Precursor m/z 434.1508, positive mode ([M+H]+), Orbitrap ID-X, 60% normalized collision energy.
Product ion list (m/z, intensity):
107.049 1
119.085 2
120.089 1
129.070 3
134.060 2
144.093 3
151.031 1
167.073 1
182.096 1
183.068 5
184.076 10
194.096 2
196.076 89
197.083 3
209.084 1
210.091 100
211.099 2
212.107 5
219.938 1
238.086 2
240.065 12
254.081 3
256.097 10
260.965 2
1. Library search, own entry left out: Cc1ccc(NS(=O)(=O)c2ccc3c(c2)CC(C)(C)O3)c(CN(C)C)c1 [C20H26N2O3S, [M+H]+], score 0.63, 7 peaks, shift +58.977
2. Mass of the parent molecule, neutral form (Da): 433.1445
3. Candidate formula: C26H24ClNO3
4. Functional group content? carboxylic acid; benzene ring; pyridine; aryl chloride
5. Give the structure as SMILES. CC(Oc1ccc2ncc(C=CC(=O)O)c(C3CC3)c2c1)c1c(Cl)cccc1C1CC1
